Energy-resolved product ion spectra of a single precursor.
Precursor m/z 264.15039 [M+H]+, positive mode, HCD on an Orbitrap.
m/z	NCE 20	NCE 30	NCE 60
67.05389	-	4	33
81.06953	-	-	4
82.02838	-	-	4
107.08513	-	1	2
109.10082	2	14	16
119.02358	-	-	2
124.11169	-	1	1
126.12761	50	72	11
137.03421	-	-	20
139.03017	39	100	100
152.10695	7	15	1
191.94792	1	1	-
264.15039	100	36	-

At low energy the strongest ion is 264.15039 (C14H19FN3O+), but at high energy 139.03017 (C6H4FN2O+) outgrows it.
Q: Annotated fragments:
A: 152.10695 C9H14NO+, 139.03017 C6H4FN2O+, 126.12761 C8H16N+, 109.10082 C8H13+, 67.05389 C5H7+
Q: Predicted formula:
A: C14H18FN3O
Q: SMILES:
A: O=C(Nc1ccc(F)nc1)N1CC2CCCC(C2)C1
